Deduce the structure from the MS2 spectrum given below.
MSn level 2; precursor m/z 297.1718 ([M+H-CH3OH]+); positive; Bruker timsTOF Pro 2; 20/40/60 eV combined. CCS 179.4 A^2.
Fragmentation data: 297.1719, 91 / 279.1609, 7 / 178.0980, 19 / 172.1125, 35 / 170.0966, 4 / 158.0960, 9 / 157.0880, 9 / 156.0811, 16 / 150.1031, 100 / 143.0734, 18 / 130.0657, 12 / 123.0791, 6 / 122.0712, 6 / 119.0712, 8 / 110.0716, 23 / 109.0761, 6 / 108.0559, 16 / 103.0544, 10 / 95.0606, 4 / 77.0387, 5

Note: [M+H-CH3OH]+ assumed; M = 297.1718 + 31.0189 = 328.1907 Da.
Exam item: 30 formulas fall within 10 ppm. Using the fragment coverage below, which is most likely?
C15H25FN4O3 -1.0 ppm, 91%
C9H26FN8O2P +2.1 ppm, 53%
C18H24N4O2 +2.5 ppm, 95%
C11H21FN10O +7.2 ppm, 89%
C15H28N4O2S -7.8 ppm, 86%
Scoring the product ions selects C18H24N4O2 (mass error +2.5 ppm, RDBE 9).
Candidate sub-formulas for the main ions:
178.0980 C9H12N3O+, loss of C8H9N
172.1125 C12H14N+, loss of C5H7N3O
156.0811 C11H10N+, loss of C6H11N3O
150.1031 C8H12N3+, loss of C9H9NO
143.0734 C10H9N+, loss of C7H12N3O
130.0657 C9H8N+, loss of C8H13N3O
110.0716 C5H8N3+, loss of C12H13NO
108.0559 C5H6N3+, loss of C12H15NO
103.0544 C8H7+, loss of C9H14N4O
Which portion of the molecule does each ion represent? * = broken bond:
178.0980 *C1CCCN(c2cnn(C)c2)C1=O
110.0716 *CN(*)c1cnn(C)c1
108.0559 *CN(*)c1cnn(C)c1
103.0544 *c1cccc(C(*)C)c1
Answer: 3-{[3-(1-methoxyethyl)phenyl]amino}-1-(1-methyl-1H-pyrazol-4-yl)piperidin-2-one; C18H24N4O2; COC(C)c1cccc(NC2CCCN(c3cnn(C)c3)C2=O)c1
